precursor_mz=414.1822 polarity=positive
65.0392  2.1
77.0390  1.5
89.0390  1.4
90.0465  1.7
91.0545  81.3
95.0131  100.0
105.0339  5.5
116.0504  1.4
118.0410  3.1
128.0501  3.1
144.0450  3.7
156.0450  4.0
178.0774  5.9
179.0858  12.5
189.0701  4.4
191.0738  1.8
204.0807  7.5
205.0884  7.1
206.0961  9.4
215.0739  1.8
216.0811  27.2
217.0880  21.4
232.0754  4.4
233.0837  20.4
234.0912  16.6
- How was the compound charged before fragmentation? [M+H]+
- Elemental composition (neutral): C25H23N3O3
- MS2 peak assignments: 234.0912 C16H12NO+; 233.0837 C16H11NO+; 216.0811 C16H10N+; 95.0131 C5H3O2+; 91.0545 C7H7+
- Key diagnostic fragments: 91.0545 = benzyl/tropylium
- What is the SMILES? O=C(c1ccco1)N1CCN(C(=O)c2cc3ccccc3n2Cc2ccccc2)CC1
- Instrument: Bruker timsTOF Pro 2
- Which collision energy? 60 eV
- Collision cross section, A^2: 200.4
